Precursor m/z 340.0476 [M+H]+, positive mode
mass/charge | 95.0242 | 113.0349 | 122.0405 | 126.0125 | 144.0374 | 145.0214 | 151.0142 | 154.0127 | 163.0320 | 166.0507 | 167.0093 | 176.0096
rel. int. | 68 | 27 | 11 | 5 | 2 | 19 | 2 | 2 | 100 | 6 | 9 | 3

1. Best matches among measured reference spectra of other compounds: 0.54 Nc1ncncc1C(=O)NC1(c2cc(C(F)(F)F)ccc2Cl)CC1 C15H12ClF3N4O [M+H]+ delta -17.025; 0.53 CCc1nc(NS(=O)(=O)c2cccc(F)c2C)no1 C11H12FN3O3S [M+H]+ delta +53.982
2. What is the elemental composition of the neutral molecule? C13H8F3N5OS
3. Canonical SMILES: O=C(Nc1nc(-c2ccc(F)cc2)ns1)c1ccn(C(F)F)n1
4. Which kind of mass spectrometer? Orbitrap ID-X
5. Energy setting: NCE 60%
